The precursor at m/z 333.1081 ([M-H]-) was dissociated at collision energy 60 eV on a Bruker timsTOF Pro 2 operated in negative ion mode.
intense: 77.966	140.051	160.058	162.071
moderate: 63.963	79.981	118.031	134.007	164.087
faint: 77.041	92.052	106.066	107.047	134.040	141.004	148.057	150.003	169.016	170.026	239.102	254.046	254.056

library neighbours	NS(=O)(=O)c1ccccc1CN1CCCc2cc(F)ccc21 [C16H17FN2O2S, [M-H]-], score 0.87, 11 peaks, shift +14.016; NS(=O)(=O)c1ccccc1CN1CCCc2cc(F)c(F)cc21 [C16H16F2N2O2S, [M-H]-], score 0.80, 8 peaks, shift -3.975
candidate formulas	C17H19FN2O2S (+0.7 ppm), C11H19ClN6O4 (-0.8 ppm), C13H22ClF3O4 (-1.5 ppm), C12H22N4O3S2 (+6.1 ppm), C10H19F4N4O2P (-8.4 ppm); 74 CHNOPSFCl formulas within 10 ppm
formula	C17H19FN2O2S
precursor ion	C17H18FN2O2S-
fragments	254.046 C15H9FNS-; 164.087 C10H11FN-; 162.071 C10H9FN-; 160.058 C10H7FN-; 134.007 C7H4NS-; 79.981 H2NO2S-; 77.966 NO2S-; 63.963 O2S-
smiles	Cc1cc(F)cc2c1N(Cc1ccccc1S(N)(=O)=O)CCC2
